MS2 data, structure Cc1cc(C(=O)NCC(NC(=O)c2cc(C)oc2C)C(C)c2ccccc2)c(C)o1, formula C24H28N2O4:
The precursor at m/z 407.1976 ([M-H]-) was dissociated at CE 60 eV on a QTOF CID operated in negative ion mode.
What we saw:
+++ [>30%] at m/z 138.0557 [C7H8NO2-],95.0506 [C6H7O-],123.0316 [C6H5NO2-].
++ [5-30%] at m/z 93.0339 [C6H5O-],95.0606,120.0461 [C7H6NO-],157.0531,122.0228 [C6H4NO2-],80.0286,216.0649 [C12H10NO3-],161.0719 [C9H9N2O-],174.0535,163.0530,120.0520,121.0268.
CCS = 211.0
